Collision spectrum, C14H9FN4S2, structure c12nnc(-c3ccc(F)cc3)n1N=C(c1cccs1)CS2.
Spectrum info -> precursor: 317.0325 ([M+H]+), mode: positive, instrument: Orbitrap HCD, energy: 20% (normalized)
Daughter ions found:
# m/z (Th) | Intensity
123.013 | 27
153.977 | 33
196.000 | 24
196.034 | 62
208.034 | 640
226.044 | 231
317.032 | 1000
